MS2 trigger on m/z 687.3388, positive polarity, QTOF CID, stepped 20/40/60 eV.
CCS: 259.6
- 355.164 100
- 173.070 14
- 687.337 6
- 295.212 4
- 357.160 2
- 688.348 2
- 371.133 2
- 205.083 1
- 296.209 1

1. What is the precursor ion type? [2M+Na]+
2. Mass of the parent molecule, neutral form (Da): 332.1736
3. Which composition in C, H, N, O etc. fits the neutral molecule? C18H24N2O4
4. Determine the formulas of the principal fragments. 355.164 C18H24N2NaO4+, 173.070 C8H10N2NaO+
5. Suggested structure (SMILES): CNC(=O)c1ccc(NC(=O)CC2(C(=O)O)CCCCCC2)cc1
